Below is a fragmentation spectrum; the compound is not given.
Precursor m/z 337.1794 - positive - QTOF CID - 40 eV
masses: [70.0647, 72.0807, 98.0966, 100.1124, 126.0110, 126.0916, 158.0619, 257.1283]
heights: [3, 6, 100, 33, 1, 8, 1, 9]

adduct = [M+H]+
formula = C17H25ClN4O
rdbe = 7
smiles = CCN(CC(=O)N1CCN(Cc2ccc(Cl)cn2)CC1)C1CC1
